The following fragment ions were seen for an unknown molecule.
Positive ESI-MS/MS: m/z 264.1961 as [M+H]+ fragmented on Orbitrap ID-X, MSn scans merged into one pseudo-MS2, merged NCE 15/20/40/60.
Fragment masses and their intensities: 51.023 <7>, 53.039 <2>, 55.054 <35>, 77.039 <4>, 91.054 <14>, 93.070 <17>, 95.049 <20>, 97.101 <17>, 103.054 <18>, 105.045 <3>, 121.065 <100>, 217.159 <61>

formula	C16H25NO2
name	Emixustat
smiles	NCCC(O)c1cccc(OCC2CCCCC2)c1
